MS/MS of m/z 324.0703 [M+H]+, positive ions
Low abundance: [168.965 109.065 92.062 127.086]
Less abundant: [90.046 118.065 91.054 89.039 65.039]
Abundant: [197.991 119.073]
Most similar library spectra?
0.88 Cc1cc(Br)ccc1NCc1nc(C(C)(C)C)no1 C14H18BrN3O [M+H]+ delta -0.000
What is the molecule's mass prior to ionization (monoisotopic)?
323.0633
What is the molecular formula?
C14H18BrN3O
Precursor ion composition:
C14H19BrN3O+
What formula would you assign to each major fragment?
197.991 C8H9BrN+, 119.073 C8H9N+, 90.046 C7H6+
Compound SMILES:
Cc1ccc(NCc2nc(CC(C)C)no2)cc1Br
Instrument:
Orbitrap ID-X, MSn scans merged into one pseudo-MS2
Which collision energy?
merged NCE 15/20/40/60
